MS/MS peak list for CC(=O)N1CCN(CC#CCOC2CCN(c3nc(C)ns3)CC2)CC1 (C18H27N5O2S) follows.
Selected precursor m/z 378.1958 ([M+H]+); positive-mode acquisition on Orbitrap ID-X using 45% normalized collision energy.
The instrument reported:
378.1970 13
336.1859 21 C16H26N5OS+
335.1546 3
305.0605 5
252.1172 5
182.0746 100 C8H12N3S+
155.1175 3 C8H15N2O+
154.0431 5 C6H8N3S+
149.0707 3 C8H9N2O+
141.0478 6 C6H9N2S+
137.1069 14 C8H13N2+
128.0273 62 C4H6N3S+
120.0804 3 C8H10N+
114.0368 4
112.0752 6 C6H10NO+
109.0756 3 C6H9N2+
99.0912 7 C5H11N2+
94.0647 3 C6H8N+
86.0595 4 C4H8NO+
82.0647 3 C5H8N+
